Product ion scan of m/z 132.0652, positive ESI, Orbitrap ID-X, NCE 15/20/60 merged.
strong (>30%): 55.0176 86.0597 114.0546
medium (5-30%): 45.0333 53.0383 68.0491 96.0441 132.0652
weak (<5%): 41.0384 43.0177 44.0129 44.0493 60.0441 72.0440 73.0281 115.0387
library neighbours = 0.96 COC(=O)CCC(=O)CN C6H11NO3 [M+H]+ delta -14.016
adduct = [M+H]+
formula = C5H9NO3
neutral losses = H2O (water) to 114.0546, CH2O2 (formic acid (or H2O + CO)) to 86.0597
np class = Amino acids and Peptides / Small peptides
name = 5-Aminolevulinic acid
smiles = C(=O)(O)CCC(=O)CN
